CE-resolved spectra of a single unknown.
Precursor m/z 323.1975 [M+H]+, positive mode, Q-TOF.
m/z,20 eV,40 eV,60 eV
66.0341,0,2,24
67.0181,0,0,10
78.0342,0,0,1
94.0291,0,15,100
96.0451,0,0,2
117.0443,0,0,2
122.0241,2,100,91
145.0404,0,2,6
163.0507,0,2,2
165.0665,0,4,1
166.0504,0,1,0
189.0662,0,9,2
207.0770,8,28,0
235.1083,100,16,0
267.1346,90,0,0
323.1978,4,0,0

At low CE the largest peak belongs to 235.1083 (C12H15N2O3+); by high CE, 94.0291 (C5H4NO+) is largest.
fragments: 267.1346 C13H19N2O4+, 235.1083 C12H15N2O3+, 207.0770 C10H11N2O3+, 122.0241 C6H4NO2+, 94.0291 C5H4NO+, 67.0181 C4H3O+, 66.0341 C4H4N+
formula: C17H26N2O4
smiles: CCC(C)Oc1cc(C(=O)N2CCOCC2CCOC)ccn1
